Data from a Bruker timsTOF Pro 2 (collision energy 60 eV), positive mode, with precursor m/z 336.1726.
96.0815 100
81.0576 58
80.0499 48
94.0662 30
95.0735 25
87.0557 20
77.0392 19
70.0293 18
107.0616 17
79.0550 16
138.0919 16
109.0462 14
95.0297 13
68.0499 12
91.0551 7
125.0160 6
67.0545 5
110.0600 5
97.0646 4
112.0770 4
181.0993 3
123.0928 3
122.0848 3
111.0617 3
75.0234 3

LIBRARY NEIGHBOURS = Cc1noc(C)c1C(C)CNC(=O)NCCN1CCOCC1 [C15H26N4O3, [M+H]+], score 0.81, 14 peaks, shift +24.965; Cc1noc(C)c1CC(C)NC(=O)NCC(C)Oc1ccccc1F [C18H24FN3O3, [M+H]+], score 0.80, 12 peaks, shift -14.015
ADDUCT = [M+H]+
NEUTRAL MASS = 335.1645
FORMULA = C17H22FN3O3
FRAGMENTS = 138.0919 C8H12NO+, 109.0462 C7H6F+, 96.0815 C6H10N+, 95.0735 C6H9N+, 87.0557 C3H7N2O+, 81.0576 C5H7N+, 80.0499 C5H6N+, 70.0293 C3H4NO+
SMILES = Cc1noc(C)c1CC(C)NC(=O)NCCOc1cccc(F)c1
